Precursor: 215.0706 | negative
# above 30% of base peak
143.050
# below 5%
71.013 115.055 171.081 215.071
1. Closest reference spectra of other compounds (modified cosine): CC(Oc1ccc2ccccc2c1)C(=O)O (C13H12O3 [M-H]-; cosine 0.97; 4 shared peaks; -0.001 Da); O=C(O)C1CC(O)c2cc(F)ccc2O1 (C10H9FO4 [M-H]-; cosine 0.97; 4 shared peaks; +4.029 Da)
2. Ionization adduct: [M-H]-
3. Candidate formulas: C8H13ClN4O (+0.4 ppm), C8H12F4O2 (+2.5 ppm), C11H14F2S (-2.6 ppm), C13H12O3 (-3.6 ppm), C6H9FN6O2 (+3.6 ppm); 7 CHNOPSFCl formulas within 5 ppm
4. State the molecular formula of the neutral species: C13H12O3
5. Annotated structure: c1ccc2ccccc2c1OC(C)C(=O)O
6. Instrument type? Orbitrap ID-X
7. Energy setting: NCE 15/20/60 merged
